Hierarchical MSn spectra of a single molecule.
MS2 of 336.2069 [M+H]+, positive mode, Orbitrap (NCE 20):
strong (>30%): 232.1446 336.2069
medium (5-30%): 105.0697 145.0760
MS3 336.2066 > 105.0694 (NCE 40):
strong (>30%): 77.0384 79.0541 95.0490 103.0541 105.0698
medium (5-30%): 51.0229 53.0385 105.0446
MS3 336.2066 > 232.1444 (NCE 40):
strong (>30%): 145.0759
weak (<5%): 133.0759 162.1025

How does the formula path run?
C21H26N3O+ -(C13H17N3O)-> C8H9+
C21H26N3O+ -(C8H8)-> C13H18N3O+
So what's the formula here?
C21H25N3O
Structure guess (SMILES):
CC(C)C(=O)NCCc1nc2ccccc2n1C(C)c1ccccc1
